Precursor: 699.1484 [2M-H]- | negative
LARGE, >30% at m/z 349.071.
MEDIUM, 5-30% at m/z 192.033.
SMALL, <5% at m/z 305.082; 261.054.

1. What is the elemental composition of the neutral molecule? C15H15ClN4O4
2. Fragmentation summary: 349.071 C15H14ClN4O4-; 192.033 C9H7ClN3-
3. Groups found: carboxylic acid; amide; benzene ring; morpholine; aryl chloride
4. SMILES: Cc1nc(C(=O)N2CCOC(C(=O)O)C2)nn1-c1ccc(Cl)cc1
5. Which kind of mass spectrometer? Bruker timsTOF Pro 2
6. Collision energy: 20/40/60 eV combined
7. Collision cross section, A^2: 243.8
